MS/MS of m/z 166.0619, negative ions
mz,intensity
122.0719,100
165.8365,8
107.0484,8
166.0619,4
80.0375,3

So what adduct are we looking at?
[M-H]-
Formula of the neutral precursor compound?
C7H9N3O2
For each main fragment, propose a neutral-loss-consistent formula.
122.0719 C6H8N3-, 107.0484 C5H5N3-
Calc. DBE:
5
Class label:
Carboxylic acids and derivatives / Amino acids, peptides, and analogues
Which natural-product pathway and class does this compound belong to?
Alkaloids / Histidine alkaloids / Imidazole alkaloids
Enter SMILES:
O=C(O)C1Cc2nc[nH]c2CN1
So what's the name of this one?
Spinacine
Which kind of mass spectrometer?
Orbitrap ID-X
CE:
NCE 15%
